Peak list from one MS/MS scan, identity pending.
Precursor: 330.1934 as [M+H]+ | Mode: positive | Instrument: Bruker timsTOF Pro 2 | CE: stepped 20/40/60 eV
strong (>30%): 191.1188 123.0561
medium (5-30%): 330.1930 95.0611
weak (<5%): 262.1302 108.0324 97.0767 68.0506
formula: C17H23N5O2
smiles: CCc1c(C(=O)NCc2noc(C3CC3)n2)cnn1C1CCCC1
